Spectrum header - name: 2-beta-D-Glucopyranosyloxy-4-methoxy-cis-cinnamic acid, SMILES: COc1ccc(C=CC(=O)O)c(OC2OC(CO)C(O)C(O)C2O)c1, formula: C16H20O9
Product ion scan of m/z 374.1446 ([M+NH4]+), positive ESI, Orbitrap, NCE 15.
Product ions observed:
+++ [30-100%]: 195.0655 [C10H11O4+]
++ [5-30%]: 177.0550 [C10H9O3+]
